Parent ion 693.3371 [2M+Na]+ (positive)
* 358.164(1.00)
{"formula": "C19H21N5O", "instrument": "Bruker timsTOF Pro 2", "collision_energy": "20 eV", "ccs": "276.1"}
